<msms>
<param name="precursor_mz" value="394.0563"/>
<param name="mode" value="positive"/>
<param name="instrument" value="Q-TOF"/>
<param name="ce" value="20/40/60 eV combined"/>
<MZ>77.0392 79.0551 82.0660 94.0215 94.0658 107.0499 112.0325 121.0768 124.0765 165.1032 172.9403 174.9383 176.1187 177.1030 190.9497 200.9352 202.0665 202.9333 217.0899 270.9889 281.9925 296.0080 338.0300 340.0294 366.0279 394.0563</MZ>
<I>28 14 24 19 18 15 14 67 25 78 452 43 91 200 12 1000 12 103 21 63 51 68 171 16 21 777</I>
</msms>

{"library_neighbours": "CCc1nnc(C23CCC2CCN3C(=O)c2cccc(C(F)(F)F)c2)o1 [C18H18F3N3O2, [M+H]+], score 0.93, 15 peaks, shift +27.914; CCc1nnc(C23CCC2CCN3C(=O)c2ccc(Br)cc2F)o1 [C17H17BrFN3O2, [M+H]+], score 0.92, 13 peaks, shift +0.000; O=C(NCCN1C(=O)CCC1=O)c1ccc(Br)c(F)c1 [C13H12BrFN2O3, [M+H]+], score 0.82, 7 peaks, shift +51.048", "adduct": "[M+H]+", "neutral_mass": "393.0488", "formula": "C17H17BrFN3O2", "fragments": "338.0300 C14H14BrFN3O+, 296.0080 C13H12BrFNO+, 200.9352 C7H3BrFO+, 176.1187 C10H14N3+, 172.9403 C6H3BrF+", "smiles": "CCc1nnc(C23CCC2CCN3C(=O)c2cc(F)cc(Br)c2)o1"}
